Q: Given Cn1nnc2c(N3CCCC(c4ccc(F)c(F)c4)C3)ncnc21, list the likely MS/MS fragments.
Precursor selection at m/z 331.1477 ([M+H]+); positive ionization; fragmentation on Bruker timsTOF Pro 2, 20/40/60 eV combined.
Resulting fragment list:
81.046; 5
108.056; 4
120.056; 3
121.056; 3
127.036; 13
133.046; 3
134.072; 7
135.068; 8
147.069; 3
148.074; 4
151.036; 2
163.073; 3
163.098; 6
164.043; 2
275.111; 3
303.142; 15
331.149; 100
